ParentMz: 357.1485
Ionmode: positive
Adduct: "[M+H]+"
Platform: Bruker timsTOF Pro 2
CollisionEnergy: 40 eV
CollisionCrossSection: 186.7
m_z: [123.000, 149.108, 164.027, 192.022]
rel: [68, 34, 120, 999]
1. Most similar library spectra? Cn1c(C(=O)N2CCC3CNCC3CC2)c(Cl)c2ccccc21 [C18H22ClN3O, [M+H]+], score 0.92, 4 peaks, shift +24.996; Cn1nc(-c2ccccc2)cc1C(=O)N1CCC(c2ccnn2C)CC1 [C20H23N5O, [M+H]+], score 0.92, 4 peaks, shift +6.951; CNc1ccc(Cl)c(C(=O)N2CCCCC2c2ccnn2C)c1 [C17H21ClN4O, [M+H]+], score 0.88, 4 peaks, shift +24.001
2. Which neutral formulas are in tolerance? C19H21ClN4O (+2.3 ppm), C13H23ClF2N4O3 (-4.1 ppm), C17H17FN6O2 (+4.3 ppm); 79 CHNOPSFCl formulas within 10 ppm
3. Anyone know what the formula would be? C19H21ClN4O
4. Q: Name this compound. 3-chloro-2-[2-(3,5-dimethyl-1H-pyrazol-4-yl)pyrrolidine-1-carbonyl]-1-methyl-1H-indole
5. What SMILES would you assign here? Cc1n[nH]c(C)c1C1CCCN1C(=O)c1c(Cl)c2ccccc2n1C
